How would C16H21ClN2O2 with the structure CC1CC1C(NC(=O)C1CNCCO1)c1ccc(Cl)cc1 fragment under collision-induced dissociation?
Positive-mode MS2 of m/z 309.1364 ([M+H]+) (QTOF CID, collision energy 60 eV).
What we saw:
| m/z | rel. int. | ion |
|---|---|---|
| 86.0582 | 11 |  |
| 89.0399 | 6 | C7H5+ |
| 101.0384 | 8 | C8H5+ |
| 115.0547 | 40 | C9H7+ |
| 116.0621 | 41 | C9H8+ |
| 125.0159 | 59 | C7H6Cl+ |
| 128.0624 | 57 | C10H8+ |
| 129.0702 | 100 | C10H9+ |
| 143.0858 | 5 | C11H11+ |
| 144.0929 | 35 | C11H12+ |
| 151.0310 | 19 | C9H8Cl+ |
